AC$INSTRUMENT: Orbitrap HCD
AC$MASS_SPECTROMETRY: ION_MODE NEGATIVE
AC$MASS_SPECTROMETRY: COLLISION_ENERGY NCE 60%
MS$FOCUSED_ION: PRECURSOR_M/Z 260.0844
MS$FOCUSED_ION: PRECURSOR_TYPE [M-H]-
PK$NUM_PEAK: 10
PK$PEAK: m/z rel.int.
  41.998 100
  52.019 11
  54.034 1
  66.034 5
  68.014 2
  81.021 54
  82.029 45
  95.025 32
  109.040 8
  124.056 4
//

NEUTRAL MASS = 261.0914
FORMULA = C13H12FN3O2
FRAGMENTS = 109.040 C5H5N2O-; 95.025 C4H3N2O-; 41.998 CNO-
DIAGNOSTIC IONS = 41.998 = cyanate
SMILES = c1(F)ccc(NC(=O)Cn2cccnc2=O)cc1C
